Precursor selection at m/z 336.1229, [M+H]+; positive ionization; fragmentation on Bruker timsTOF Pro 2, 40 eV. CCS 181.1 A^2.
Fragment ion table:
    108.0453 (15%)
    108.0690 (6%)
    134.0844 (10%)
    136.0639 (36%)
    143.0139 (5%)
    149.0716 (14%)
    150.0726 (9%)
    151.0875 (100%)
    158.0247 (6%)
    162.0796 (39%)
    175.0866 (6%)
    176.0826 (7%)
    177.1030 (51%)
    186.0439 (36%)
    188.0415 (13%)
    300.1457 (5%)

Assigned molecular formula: C15H18ClN5O2
Annotation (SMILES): c1(Cl)c(N2CCN(c3ccc(OC)cn3)CC2)cnn(C)c1=O
